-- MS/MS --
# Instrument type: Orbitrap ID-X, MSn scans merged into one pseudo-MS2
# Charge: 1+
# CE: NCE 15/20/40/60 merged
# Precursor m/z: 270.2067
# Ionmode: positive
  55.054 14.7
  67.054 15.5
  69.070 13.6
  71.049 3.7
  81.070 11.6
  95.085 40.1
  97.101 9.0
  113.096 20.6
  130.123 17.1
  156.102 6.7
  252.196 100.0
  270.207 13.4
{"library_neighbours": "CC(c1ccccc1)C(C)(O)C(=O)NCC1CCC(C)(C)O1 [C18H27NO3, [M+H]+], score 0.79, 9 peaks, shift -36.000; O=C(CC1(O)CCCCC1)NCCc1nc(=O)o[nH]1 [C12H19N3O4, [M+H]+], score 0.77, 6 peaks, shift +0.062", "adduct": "[M+H]+", "formula": "C15H27NO3", "neutral_losses": "H2O (water) to 252.196", "smiles": "CC(NC(=O)CC1(O)CCCCC1)C1CCOCC1", "name": "2-(1-hydroxycyclohexyl)-N-[1-(oxan-4-yl)ethyl]acetamide"}
